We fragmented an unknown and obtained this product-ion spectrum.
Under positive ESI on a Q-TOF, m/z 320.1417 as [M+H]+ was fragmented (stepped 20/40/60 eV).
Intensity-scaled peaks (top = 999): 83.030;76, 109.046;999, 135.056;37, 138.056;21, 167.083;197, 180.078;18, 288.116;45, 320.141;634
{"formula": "C16H18FN3O3", "name": "methyl 1-({[(2-fluorophenyl)methyl]carbamoyl}methyl)-3,5-dimethyl-1H-pyrazole-4-carboxylate", "smiles": "COC(=O)c1c(C)nn(CC(=O)NCc2ccccc2F)c1C"}
